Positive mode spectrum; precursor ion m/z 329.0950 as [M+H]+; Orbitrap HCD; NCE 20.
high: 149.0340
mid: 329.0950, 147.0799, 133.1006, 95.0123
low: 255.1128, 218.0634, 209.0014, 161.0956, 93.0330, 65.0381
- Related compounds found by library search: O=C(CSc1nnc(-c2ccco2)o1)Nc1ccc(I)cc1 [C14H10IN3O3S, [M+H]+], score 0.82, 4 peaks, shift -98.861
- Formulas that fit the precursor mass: C17H16N2O3S (-1.3 ppm), C11H17N6O2PS (+1.8 ppm), C12H16F4N2O2S (+2.6 ppm); 41 CHNOPSFCl formulas within 5 ppm
- Formula: C17H16N2O3S
- Resolved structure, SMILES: c1(-c2nnc(SCC(=O)c3c(C)cc(C)cc3C)o2)ccco1
- Identify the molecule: 2-(5-(2-furyl)(1,3,4-oxadiazol-2-ylthio))-1-(2,4,6-trimethylphenyl)ethan-1-one
